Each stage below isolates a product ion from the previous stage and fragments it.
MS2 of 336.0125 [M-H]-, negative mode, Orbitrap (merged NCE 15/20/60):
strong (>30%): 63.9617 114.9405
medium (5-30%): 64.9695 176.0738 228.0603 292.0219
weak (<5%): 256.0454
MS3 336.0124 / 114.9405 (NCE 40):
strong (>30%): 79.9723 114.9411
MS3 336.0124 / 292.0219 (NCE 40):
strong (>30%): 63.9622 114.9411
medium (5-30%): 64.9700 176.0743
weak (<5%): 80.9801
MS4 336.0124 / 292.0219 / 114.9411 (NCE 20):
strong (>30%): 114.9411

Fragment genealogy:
C12H15ClNO4S2-, minus C8H15NO4S gives C4ClS-
C12H15ClNO4S2-, minus CO2 gives C11H15ClNO2S2-, minus C7H15NO2S gives C4ClS-
Deduce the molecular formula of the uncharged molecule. C12H16ClNO4S2. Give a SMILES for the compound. CC1CC(C)CN(S(=O)(=O)c2cc(C(=O)O)c(Cl)s2)C1.
